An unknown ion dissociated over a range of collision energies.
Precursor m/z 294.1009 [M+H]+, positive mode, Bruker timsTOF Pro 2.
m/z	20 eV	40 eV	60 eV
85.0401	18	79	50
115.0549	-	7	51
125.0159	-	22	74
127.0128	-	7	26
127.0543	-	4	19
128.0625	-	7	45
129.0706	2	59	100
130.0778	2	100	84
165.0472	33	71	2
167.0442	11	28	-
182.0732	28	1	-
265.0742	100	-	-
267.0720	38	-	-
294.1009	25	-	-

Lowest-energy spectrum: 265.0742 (C13H14ClN2O2+) on top. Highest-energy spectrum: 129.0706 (C10H9+) on top.
{"fragments": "265.0742 C13H14ClN2O2+; 182.0732 C10H13ClN+; 165.0472 C10H10Cl+; 130.0778 C10H10+; 129.0706 C10H9+; 128.0625 C10H8+; 127.0543 C10H7+; 125.0159 C7H6Cl+", "formula": "C14H16ClN3O2", "smiles": "O=C1NCC(C(=O)N2CCCC2c2cccc(Cl)c2)N1"}
